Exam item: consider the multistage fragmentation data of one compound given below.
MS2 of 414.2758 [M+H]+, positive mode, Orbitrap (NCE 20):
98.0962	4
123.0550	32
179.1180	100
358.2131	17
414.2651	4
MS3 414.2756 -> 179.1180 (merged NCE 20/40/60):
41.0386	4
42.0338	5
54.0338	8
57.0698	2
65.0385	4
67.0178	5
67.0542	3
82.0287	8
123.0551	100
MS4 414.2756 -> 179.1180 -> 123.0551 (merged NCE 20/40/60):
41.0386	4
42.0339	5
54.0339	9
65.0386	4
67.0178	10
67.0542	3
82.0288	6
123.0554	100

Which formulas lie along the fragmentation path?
C24H36N3O3+ -(C14H21NO2)-> C10H15N2O+ -(C4H8)-> C6H7N2O+
1. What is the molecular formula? C24H35N3O3
2. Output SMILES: n1c(C)c(C(=O)NCC2(c3ccc(OCC)cc3)CCOCC2)c(C)n1C(C)(C)C
